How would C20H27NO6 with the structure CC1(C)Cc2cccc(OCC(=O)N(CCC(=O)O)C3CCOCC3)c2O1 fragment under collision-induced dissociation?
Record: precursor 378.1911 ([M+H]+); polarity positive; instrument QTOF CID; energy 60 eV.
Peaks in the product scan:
135.045 = 100 C8H7O2+ / 91.055 = 23 C7H7+ / 177.092 = 19 C11H13O2+ / 149.060 = 14 C9H9O2+ / 77.039 = 12 C6H5+ / 107.050 = 10 C7H7O+ / 119.086 = 10 C9H11+ / 131.086 = 8 C10H11+ / 189.092 = 7 C12H13O2+ / 159.081 = 6 C11H11O+ / 121.066 = 6 C8H9O+ / 79.055 = 6 C6H7+ / 147.081 = 6 C10H11O+ / 122.037 = 5 C7H6O2+ / 103.055 = 4 C8H7+ / 129.071 = 4 C10H9+ / 105.034 = 4 C7H5O+ / 142.087 = 4 C7H12NO2+ / 123.044 = 3 C7H7O2+ / 119.051 = 3 C8H7O+
Ion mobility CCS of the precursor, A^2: 191.6
